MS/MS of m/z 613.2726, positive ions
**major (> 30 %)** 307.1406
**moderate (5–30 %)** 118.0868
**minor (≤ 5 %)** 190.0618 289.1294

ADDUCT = [2M+H]+
NEUTRAL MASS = 306.1328
FORMULA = C14H18N4O4
FRAGMENTS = 307.1406 C14H19N4O4+; 118.0868 C5H12NO2+
GROUPS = carboxylic acid, amide, pyrazole, pyrimidine
SMILES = CCCN(CC(=O)O)C(=O)Cc1c(C)[nH]c2ccnn2c1=O
INSTRUMENT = Bruker timsTOF Pro 2
COLLISION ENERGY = 20 eV
CCS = 219.9
